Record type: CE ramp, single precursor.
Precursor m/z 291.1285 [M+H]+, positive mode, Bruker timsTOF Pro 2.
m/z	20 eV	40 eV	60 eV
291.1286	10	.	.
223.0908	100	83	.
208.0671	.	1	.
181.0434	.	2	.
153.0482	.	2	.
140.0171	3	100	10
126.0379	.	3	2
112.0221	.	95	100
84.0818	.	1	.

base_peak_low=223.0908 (C11H15N2OS+); base_peak_high=112.0221 (C5H6NS+)
fragments	223.0908 C11H15N2OS+, 140.0171 C6H6NOS+, 112.0221 C5H6NS+
formula	C14H18N4OS
smiles	CCc1ncc(C(=O)N2CCCC2Cn2cccn2)s1
